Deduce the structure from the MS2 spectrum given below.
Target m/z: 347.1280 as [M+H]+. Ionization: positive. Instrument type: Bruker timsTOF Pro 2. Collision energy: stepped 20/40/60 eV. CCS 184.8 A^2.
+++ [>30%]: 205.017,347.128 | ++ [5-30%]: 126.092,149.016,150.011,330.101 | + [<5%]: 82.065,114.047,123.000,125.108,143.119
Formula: C17H19ClN4O2
Groups: amide, benzene ring, piperidine, pyrazole, aryl chloride
Smiles: NC(=O)CC1CCN(C(=O)c2cc(-c3ccccc3Cl)[nH]n2)CC1
